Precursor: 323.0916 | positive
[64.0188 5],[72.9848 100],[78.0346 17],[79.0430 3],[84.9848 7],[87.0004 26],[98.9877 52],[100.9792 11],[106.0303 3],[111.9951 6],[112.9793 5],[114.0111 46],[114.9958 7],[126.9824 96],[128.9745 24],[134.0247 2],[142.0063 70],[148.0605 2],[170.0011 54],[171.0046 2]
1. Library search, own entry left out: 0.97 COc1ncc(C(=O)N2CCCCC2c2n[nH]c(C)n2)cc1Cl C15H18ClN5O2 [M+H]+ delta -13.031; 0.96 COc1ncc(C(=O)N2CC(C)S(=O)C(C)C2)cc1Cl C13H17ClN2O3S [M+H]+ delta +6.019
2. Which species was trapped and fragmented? [M+H]+
3. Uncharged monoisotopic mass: 322.0833
4. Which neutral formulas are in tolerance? C14H15ClN4O3 (+3.3 ppm), C14H20F2O2S2 (-9.2 ppm), C12H14F4N4S (-10.0 ppm); 85 CHNOPSFCl formulas within 10 ppm
5. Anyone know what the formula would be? C14H15ClN4O3
6. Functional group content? amide; methoxy; pyridine; pyrrolidine; aryl chloride
7. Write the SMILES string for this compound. COc1ncc(C(=O)N2CCC(c3nc(C)no3)C2)cc1Cl
8. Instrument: Bruker timsTOF Pro 2
9. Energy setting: 60 eV
10. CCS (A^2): 173.7
